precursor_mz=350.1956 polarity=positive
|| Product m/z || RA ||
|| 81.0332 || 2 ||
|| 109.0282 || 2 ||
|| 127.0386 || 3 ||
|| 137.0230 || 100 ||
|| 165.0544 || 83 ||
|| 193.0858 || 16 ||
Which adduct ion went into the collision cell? [M+H]+
Enter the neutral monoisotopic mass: 349.1889
Possible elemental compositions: C9H25F2N7O5 (-0.6 ppm), C19H27NO5 (-1.7 ppm), C12H27N7O3S (-3.7 ppm), C16H28FNO6 (-5.0 ppm); 13 CHNOPSFCl formulas within 5 ppm
Anyone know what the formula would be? C19H27NO5
Annotated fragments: 193.0858 C11H13O3+; 165.0544 C9H9O3+; 137.0230 C7H5O3+
Which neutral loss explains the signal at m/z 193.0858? C8H15NO2
Determine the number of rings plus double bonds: 7
Canonical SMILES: CCOC(=O)C1CCCN(C(=O)c2ccc(OCC)c(OCC)c2)C1
Which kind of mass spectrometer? Orbitrap ID-X
Which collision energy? NCE 60
